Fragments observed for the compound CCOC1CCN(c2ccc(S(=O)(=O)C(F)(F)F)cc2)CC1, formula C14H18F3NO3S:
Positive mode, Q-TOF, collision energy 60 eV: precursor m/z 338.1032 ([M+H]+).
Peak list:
76.031[3%] "C6H4+"
78.047[3%] "C6H6+"
104.050[12%] "C7H6N+"
105.058[100%] "C7H7N+"
130.065[2%] "C9H8N+"
131.073[3%] "C9H9N+"
159.105[7%] "C11H13N+"
205.147[16%] "C13H19NO+"
CCS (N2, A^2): 177.5
